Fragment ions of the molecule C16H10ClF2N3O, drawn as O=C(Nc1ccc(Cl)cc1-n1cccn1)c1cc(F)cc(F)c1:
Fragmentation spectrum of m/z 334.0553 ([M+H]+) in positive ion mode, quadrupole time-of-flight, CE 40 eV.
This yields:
113.020 200 C6H3F2+
131.061 120
141.016 999 C7H3F2O+
158.072 68
193.041 59
195.033 74
298.080 271 C16H10F2N3O+
334.056 107 C16H11ClF2N3O+
